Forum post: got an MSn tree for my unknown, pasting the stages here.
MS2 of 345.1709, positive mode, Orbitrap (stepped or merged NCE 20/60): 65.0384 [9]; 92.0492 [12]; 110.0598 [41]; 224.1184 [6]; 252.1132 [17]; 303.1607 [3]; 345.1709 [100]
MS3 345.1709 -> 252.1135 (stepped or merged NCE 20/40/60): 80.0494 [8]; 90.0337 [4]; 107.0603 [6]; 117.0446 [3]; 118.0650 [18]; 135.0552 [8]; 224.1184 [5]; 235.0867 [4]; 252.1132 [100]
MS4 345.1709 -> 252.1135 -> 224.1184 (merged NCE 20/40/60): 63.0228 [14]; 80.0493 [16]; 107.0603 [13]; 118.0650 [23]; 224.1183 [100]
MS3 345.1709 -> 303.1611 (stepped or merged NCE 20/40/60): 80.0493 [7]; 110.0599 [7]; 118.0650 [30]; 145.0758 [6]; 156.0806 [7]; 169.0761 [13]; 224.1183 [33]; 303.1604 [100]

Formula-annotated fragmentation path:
C21H21N4O+ -(C6H7N)-> C15H14N3O+ -(CO)-> C14H14N3+
C21H21N4O+ -(C2H2O)-> C19H19N4+
ADDUCT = [M+H]+
FORMULA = C21H20N4O
SMILES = Cc1ccc(-c2nc(C)c3c(n2)N(Cc2ccccn2)C(=O)CC3)cc1
